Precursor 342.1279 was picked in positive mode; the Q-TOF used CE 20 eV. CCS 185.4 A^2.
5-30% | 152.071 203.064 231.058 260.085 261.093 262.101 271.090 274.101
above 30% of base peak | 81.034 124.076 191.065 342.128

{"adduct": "[M+H]+", "neutral_mass": "341.1198", "precursor_ion": "C18H20N3O2S+", "fragments": "260.085 C13H14N3OS+; 191.065 C10H11N2S+; 152.071 C8H10NO2+; 124.076 C7H10NO+; 81.034 C5H5O+", "formula": "C18H19N3O2S", "rdbe": "11", "groups": "amide; tertiary amine; benzene ring; furan; thiazole", "smiles": "c1(CN(C)CC(=O)Nc2nc(C)c(-c3ccccc3)s2)ccco1"}
